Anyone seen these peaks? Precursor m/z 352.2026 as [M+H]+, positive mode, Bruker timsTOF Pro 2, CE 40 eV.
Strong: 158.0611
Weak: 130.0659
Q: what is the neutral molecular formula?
C21H25N3O2
For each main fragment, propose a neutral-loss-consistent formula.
158.0611 C10H8NO+
Which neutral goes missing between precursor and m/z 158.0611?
C11H18N2O
Hydrogen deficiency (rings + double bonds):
11
Proposed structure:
Cc1ccc(C(CNC(=O)c2cn(C)c3ccccc23)N2CCCC2)o1
Proposed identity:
1-methyl-N-[2-(5-methylfuran-2-yl)-2-(pyrrolidin-1-yl)ethyl]-1H-indole-3-carboxamide
